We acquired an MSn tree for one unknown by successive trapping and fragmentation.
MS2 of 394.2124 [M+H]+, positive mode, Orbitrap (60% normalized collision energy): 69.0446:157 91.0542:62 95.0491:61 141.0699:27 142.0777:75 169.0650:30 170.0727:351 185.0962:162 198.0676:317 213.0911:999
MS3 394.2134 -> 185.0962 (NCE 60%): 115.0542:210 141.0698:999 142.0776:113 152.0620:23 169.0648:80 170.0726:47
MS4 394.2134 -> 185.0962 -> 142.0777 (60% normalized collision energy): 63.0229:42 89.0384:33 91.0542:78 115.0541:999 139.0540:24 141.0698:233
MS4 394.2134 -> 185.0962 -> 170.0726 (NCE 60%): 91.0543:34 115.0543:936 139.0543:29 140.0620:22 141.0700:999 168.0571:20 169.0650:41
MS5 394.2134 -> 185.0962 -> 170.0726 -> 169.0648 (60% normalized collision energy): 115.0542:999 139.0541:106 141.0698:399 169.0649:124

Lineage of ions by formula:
C23H28N3O3+ -(C10H15N3O2)-> C13H13O+ -(C2H3O)-> C11H10+
C23H28N3O3+ -(C10H15N3O2)-> C13H13O+ -(CH3)-> C12H10O+ -(H)-> C12H9O+
- What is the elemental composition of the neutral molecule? C23H27N3O3
- SMILES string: COc1ccccc1Oc1ccc(CNC2CC(Cn3ccnc3)CC2O)cc1
